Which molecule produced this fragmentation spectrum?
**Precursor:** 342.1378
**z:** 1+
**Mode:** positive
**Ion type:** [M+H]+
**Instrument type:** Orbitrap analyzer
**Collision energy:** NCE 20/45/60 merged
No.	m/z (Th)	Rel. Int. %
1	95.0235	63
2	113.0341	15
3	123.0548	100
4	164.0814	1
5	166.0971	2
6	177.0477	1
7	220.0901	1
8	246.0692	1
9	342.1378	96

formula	C17H19N5OS
smiles	C(=O)(c1ccnn1CC)N1CCN(c2nc3ccccc3s2)CC1
